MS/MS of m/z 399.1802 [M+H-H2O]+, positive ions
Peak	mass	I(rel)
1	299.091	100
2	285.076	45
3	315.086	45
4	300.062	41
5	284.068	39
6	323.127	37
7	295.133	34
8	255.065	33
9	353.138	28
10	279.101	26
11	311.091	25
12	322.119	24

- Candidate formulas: C23H28O7 (0.0 ppm), C9H22F6N10O2 (+0.8 ppm), C14H22F2N10O3 (-2.3 ppm); 66 CHNOPSFCl formulas within 5 ppm
- From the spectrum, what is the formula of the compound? C23H28O7
- What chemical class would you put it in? Phenylpropanoids and polyketides > Tannins > Hydrolyzable tannins
- npclassifier: Shikimates and Phenylpropanoids / Lignans
- Annotation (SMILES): COc1cc2c(c(OC)c1OC)-c1c(cc3c(c1OC)OCO3)CC(C)C(C)(O)C2
- What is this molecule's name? Besigomsin
- Literature-reported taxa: Schisandra chinensis, Kadsura interior and others
- Instrument: Orbitrap ID-X
- CE: NCE 60%
